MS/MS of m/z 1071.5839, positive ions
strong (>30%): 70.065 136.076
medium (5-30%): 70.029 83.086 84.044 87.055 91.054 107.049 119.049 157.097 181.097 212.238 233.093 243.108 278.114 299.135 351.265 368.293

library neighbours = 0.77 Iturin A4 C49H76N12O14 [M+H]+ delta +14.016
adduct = [M+H]+
formula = C50H78N12O14
fragments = 136.076 C8H10NO+, 70.065 C4H8N+, 70.029 C3H4NO+
diagnostic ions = 136.076 = tyrosine immonium; 107.049 = hydroxybenzyl; 91.054 = benzyl/tropylium; 70.065 = pyrrolinium (proline/pyrrolidine immonium)
smiles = NC(=O)CC1NC(=O)C2CCCN2C(=O)C(CCC(N)=O)NC(=O)C(CC(N)=O)NC(=O)C(Cc2ccc(O)cc2)NC(=O)C(CC(N)=O)NC(=O)CC(CCCCCCCCCCC(C)C)NC(=O)C(CO)NC1=O
name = Iturin A6
reported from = Bacillus amyloliquefaciens
instrument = Orbitrap ID-X, MSn scans merged into one pseudo-MS2
collision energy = NCE 20/30/40/60 merged
